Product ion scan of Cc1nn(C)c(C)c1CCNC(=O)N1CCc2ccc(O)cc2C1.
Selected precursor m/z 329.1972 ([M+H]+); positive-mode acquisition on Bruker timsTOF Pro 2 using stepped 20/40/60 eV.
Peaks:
77.039 = 6
79.055 = 3
80.050 = 2
81.058 = 2
82.066 = 2
103.055 = 13
105.070 = 22
121.067 = 10
122.084 = 3
130.066 = 19
131.058 = 4
133.063 = 18
137.108 = 81
150.092 = 27
158.061 = 44
161.048 = 9
176.071 = 59
180.114 = 50
329.198 = 100
